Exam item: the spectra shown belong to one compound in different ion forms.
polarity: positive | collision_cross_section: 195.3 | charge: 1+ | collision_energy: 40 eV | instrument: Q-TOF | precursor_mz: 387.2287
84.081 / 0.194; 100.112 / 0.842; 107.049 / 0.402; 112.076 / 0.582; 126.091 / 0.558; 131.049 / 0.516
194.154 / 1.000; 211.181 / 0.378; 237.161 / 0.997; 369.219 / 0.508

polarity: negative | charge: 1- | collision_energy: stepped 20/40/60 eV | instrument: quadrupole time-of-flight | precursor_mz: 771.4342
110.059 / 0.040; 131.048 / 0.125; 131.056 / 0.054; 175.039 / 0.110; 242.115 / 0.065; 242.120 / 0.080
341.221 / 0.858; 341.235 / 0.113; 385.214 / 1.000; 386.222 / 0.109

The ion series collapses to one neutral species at 386.2214 from 387.2287 as [M+H]+; 386.2207 from 771.4342 as [2M-H]-.
Formula	C22H30N2O4
Fragments	from the [2M-H]- precursor, 385.214 C22H29N2O4-; 341.221 C21H29N2O2-; 242.120 C15H16NO2-; 175.039 C10H7O3-; 131.048 C9H7O-
Smiles	CC1CCCN(C(=O)C2CCN(C(=O)CC(C(=O)O)c3ccccc3)CC2)C1
Name	4-[4-(3-methylpiperidine-1-carbonyl)piperidin-1-yl]-4-oxo-2-phenylbutanoic acid
